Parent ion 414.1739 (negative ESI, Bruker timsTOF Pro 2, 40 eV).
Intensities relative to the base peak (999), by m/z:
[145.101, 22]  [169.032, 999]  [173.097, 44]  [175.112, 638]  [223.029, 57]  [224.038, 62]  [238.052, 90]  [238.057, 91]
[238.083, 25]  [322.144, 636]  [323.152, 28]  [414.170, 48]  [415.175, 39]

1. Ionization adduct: [M-H]-
2. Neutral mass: 415.1817
3. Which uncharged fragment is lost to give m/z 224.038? C13H18O
4. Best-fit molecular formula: C23H29NO4S
5. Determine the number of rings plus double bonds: 10
6. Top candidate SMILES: CCS(=O)(=O)c1ccc(C(C)NC(=O)C2(c3ccc(C)cc3)CCOCC2)cc1
